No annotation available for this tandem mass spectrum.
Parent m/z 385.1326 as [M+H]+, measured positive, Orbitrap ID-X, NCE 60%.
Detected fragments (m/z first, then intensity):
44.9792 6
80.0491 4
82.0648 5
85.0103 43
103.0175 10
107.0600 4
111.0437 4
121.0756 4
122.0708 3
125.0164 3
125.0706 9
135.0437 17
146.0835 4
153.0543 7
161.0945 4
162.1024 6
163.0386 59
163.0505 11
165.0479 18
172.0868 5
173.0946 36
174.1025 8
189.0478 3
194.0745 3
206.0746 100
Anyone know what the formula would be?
C19H20N4O3S
SMILES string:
COC(=O)c1ccc(C(=O)NCCc2csc(-n3nc(C)cc3C)n2)cc1
